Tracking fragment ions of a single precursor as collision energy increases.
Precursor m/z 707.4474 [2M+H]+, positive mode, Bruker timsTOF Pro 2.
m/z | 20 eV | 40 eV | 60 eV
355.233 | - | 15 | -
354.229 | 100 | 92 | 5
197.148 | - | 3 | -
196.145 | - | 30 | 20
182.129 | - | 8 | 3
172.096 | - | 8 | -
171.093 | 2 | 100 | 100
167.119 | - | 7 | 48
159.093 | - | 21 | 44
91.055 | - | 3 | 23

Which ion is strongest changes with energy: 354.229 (C20H28N5O+) at the low end, 171.093 (C11H11N2+) at the high end.
1. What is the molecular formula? C20H27N5O
2. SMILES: CN1CCC2(CCN(C(=O)NCc3cnn(Cc4ccccc4)c3)C2)C1
3. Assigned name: N-[(1-benzyl-1H-pyrazol-4-yl)methyl]-7-methyl-2,7-diazaspiro[4.4]nonane-2-carboxamide
